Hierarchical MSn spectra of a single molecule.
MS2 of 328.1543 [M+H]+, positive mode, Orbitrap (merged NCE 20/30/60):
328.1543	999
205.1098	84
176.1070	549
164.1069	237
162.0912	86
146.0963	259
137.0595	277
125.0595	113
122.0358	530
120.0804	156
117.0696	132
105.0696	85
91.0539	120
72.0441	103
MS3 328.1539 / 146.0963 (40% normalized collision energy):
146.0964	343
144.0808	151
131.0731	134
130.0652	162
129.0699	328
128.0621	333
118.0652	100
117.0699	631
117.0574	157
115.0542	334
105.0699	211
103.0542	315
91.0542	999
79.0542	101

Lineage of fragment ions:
C19H22NO4+, minus C9H10O4 gives C10H12N+
Neutral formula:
C19H21NO4
Proposed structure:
COc1ccccc1OCC(=O)N1CCOC(c2ccccc2)C1
